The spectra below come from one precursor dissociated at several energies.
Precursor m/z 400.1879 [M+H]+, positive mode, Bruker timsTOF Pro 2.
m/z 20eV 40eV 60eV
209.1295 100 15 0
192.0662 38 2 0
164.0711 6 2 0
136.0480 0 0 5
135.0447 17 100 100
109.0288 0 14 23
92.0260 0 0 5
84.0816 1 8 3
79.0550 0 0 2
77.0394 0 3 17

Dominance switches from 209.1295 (C11H17N2O2+) to 135.0447 (C8H7O2+) across the collision energy range.
{"formula": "C21H25N3O5", "smiles": "COc1ccccc1C(=O)NCC(=O)N1CCC(NC(=O)c2ccoc2C)CC1"}
